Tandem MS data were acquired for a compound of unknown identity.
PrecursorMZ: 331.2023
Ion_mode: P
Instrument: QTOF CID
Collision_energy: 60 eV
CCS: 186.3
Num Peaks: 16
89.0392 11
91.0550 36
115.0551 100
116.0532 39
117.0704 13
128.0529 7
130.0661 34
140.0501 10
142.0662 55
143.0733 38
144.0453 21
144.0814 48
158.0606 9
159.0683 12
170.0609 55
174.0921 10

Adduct [M+H]+ -> M = 331.2023 - 1.0073 = 330.1950 Da
25 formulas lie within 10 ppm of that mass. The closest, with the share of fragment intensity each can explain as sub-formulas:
C10H28FN6O3P +1.7 ppm, 51%
C19H26N2O3 +2.1 ppm, 91%
C9H24F2N8O3 +3.3 ppm, 39%
C17H23FN6 -5.4 ppm, 75%
A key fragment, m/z 170.0609, matches C11H8NO+ derived from C19H26N2O3 and has no counterpart in C17H23FN6.
C19H26N2O3 (+2.1 ppm, RDBE 8) gives the best fit to the product ions.
Working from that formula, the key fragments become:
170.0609 C11H8NO+, loss of C8H19NO2
144.0814 C10H10N+, loss of C9H17NO3
143.0733 C10H9N+, loss of C9H18NO3
142.0662 C10H8N+, loss of C9H19NO3
115.0551 C9H7+, loss of C10H20N2O3
Substructures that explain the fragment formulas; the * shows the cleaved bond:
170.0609 *CCn1c(C(*)=O)cc2ccccc21
144.0814 *CCn1c(*)cc2ccccc21
143.0733 *CCn1c(*)cc2ccccc21
142.0662 *CCn1c(*)cc2ccccc21
The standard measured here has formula C19H26N2O3 and structure COCCn1c(C(=O)NC2CC(C)OC(C)C2)cc2ccccc21.
